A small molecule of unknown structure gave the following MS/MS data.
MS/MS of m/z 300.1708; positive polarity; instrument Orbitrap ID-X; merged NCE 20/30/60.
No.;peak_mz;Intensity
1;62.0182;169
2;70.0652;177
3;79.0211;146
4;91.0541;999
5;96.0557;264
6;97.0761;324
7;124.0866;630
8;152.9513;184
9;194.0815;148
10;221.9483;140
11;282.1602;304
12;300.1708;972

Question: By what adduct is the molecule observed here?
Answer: [M+H]+
Question: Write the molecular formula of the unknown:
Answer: C17H21N3O2
Question: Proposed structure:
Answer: CC(O)(CCc1ccccc1)C(=O)N1CCCc2[nH]ncc21
